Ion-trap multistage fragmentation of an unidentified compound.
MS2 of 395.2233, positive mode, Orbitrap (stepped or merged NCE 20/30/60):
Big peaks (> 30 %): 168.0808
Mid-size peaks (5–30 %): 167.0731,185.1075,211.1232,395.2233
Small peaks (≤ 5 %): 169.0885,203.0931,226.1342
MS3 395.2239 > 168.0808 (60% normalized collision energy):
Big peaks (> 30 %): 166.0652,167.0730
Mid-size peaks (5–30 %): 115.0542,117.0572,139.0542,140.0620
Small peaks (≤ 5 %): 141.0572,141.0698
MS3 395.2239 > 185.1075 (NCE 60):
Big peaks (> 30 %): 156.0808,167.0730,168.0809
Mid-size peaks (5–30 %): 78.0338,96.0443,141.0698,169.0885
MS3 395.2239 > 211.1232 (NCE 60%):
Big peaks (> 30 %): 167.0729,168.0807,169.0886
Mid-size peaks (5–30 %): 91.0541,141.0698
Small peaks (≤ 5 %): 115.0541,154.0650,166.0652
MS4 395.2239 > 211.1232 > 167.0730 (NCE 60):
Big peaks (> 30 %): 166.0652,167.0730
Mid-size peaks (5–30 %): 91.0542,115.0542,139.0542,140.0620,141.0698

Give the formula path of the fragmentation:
C26H27N4+ -(C14H17N3)-> C12H10N+
C26H27N4+ -(C14H14N2)-> C12H13N2+
C26H27N4+ -(C12H12N2)-> C14H15N2+ -(C2H6N)-> C12H9N+
- State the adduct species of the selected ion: [M+H]+
- Top-ranked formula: C26H26N4
- Based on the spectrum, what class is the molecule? Pyridines and derivatives / Phenylpyridines
- Enter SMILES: c1ccc(-c2ccc(CNCCNCc3ccc(-c4ccccn4)cc3)cc2)nc1
